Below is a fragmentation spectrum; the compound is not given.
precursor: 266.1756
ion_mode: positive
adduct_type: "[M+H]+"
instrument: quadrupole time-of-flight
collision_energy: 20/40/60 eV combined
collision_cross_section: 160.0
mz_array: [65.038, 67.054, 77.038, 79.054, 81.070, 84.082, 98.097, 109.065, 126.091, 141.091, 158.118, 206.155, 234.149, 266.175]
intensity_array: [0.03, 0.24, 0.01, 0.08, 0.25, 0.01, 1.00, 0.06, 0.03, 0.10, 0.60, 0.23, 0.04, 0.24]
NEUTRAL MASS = 265.1678
FRAGMENTS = 206.155 C13H20NO+; 158.118 C8H16NO2+; 98.097 C6H12N+; 81.070 C6H9+; 67.054 C5H7+
FORMULA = C15H23NO3
RDBE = 5
GROUPS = ester, amide, methoxy
NAME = methyl 1-[2-(cyclopent-2-en-1-yl)acetamido]cyclohexane-1-carboxylate
SMILES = C1C=CC(CC(=O)NC2(C(=O)OC)CCCCC2)C1
